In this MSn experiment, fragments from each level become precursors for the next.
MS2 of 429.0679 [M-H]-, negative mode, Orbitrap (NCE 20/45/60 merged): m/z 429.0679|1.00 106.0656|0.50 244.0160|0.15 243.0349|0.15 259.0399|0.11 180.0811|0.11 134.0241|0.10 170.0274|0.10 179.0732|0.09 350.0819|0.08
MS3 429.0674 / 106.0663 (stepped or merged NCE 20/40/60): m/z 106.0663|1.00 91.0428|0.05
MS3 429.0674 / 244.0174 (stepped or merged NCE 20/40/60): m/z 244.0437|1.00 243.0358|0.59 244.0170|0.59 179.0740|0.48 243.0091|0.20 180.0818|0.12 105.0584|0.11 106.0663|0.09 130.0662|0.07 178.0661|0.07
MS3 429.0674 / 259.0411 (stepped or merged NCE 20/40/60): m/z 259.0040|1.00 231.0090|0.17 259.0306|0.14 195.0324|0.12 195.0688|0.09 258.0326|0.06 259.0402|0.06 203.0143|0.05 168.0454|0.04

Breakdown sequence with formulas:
C21H18ClN2O4S-, minus C14H10ClNO4S gives C7H8N-
C21H18ClN2O4S-, minus C8H11NO2S gives C13H7ClNO2-
Q: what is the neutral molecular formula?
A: C21H19ClN2O4S
Q: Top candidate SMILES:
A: COc1ccc(NC(=O)c2ccc(Cl)c(S(=O)(=O)Nc3cccc(C)c3)c2)cc1
Q: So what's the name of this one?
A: 4-chloro-N-(4-methoxyphenyl)-3-(3-toluidinosulfonyl)benzamide
